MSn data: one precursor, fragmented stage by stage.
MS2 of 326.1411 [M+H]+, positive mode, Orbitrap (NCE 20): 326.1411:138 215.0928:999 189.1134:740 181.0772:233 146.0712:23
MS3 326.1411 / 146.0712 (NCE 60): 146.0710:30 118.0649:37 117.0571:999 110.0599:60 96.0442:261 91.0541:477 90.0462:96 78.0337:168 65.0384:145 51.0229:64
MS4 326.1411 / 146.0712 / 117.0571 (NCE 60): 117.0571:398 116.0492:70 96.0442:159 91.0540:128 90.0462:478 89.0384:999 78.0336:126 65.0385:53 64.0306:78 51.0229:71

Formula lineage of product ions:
C17H17FN5O+, minus C9H9FN2O gives C8H8N3+, minus HN2 gives C8H7N+
Q: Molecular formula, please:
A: C17H16FN5O
Q: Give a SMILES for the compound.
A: O=C(NCCn1ccc(-c2ccccn2)n1)Nc1ccc(F)cc1
